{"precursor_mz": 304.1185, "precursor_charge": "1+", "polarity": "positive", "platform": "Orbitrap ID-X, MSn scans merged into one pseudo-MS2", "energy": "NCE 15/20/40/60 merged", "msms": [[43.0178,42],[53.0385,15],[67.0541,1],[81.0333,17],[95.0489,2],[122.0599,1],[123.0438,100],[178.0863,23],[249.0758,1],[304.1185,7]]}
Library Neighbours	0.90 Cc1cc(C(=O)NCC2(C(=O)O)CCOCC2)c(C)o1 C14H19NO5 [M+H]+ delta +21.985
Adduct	[M+H]+
Candidate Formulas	C7H19F2N7S2 (+0.3 ppm), C9H23ClN3O4P (-0.8 ppm), C16H17NO5 (+1.8 ppm), C8H21N3O7S (+4.0 ppm); 18 CHNOPSFCl formulas within 5 ppm
Formula	C16H17NO5
Fragments	178.0863 C10H12NO2+; 123.0438 C7H7O2+; 81.0333 C5H5O+; 53.0385 C4H5+; 43.0178 C2H3O+
Rdbe	9
Smiles	c1(=O)cc(OC2CN(C(=O)c3cc(C)oc3C)C2)cc(C)o1
